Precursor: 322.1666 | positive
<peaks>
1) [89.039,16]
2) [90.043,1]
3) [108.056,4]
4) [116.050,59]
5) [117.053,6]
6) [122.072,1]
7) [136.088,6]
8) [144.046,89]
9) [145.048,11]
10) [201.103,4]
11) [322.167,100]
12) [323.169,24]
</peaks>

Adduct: [M+H]+
Formula: C18H19N5O
Precursor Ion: C18H20N5O+
Fragments: 201.103 C12H13N2O+, 144.046 C9H6NO+, 136.088 C7H10N3+, 116.050 C8H6N+, 89.039 C7H5+
Smiles: N#CCc1cccc(C(=O)N2CCCN(c3cccnn3)CC2)c1
Name: 2-{3-[4-(pyridazin-3-yl)-1,4-diazepane-1-carbonyl]phenyl}acetonitrile
Instrument: Bruker timsTOF Pro 2
Collision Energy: 20/40/60 eV combined
Ccs: 167.7
